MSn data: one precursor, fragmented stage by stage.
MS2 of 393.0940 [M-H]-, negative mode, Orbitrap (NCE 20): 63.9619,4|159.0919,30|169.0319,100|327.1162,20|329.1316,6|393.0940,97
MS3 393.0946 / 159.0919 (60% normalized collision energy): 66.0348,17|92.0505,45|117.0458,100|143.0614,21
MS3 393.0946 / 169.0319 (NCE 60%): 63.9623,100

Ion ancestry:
C18H21N2O4S2-, minus C8H10O4S2 gives C10H11N2-
C18H21N2O4S2-, minus C10H12N2O2S gives C8H9O2S-
Based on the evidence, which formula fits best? C18H22N2O4S2. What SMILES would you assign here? Cc1ccc(C)c(S(=O)(=O)Nc2ccc(N3CCCCS3(=O)=O)cc2)c1.
